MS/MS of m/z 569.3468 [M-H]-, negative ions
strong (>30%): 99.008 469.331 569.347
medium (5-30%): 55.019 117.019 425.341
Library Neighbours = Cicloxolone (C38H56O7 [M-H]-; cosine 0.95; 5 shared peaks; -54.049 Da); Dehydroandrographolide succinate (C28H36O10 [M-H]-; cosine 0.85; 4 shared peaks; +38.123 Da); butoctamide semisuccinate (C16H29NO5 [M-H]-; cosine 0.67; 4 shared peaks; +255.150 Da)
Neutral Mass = 570.3557
Formula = C34H50O7
Name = carbenoxolone
Smiles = CC1(C(=O)O)CCC2(C)CCC3(C)C(=CC(=O)C4C5(C)CCC(OC(=O)CCC(=O)O)C(C)(C)C5CCC43C)C2C1
Instrument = Orbitrap ID-X
Collision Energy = stepped or merged NCE 20/45/60
